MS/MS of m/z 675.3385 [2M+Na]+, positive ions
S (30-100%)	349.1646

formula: C18H22N4O2
fragments: 349.1646 C18H22N4NaO2+
instrument: Bruker timsTOF Pro 2
collision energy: 40 eV
ccs: 263.9
